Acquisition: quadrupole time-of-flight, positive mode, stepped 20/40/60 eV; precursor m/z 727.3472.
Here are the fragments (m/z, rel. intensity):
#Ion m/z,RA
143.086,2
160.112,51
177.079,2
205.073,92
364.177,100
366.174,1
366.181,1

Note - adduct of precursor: [2M+H]+. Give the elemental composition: C20H21N5O2. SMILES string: Cn1ncc2c(=O)[nH]c(CCC(=O)N3CC4CC4(c4ccccc4)C3)nc21.
